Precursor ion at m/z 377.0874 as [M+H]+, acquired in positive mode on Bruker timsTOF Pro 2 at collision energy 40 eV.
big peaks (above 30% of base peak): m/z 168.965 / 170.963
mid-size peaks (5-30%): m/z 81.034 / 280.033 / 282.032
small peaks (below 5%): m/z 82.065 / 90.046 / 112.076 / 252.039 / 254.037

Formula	C18H21BrN2O2
Smiles	O=C(NCc1ccco1)C1CCN(Cc2ccc(Br)cc2)CC1
